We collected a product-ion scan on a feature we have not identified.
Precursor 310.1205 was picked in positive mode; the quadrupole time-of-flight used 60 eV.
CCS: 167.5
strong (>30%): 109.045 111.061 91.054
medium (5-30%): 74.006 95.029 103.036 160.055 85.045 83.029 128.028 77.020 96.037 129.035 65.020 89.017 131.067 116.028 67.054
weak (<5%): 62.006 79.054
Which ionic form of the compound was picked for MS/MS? [M+H]+. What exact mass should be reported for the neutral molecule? 309.1123. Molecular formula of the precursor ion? C12H19F3N3OS+. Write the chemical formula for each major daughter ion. 160.055 C5H10N3OS+, 128.028 C4H6N3S+, 111.061 C7H8F+, 109.045 C7H6F+, 103.036 C5H5F2+, 91.054 C7H7+, 85.045 C5H6F+, 83.029 C5H4F+. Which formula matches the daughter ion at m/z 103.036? C5H5F2+. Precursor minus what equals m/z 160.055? C7H9F3. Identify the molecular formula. C12H18F3N3OS. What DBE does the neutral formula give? 4. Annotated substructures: methoxy, aniline nitrogen, trifluoromethyl. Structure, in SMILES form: COCc1nnc(N(C)C2CCC(C(F)(F)F)CC2)s1. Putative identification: 5-(methoxymethyl)-N-methyl-N-[4-(trifluoromethyl)cyclohexyl]-1,3,4-thiadiazol-2-amine.
